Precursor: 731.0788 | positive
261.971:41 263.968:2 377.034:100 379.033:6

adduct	[2M+Na]+
formula	C15H15ClN2O4S
instrument	Bruker timsTOF Pro 2
collision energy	20/40/60 eV combined
ccs	258.8
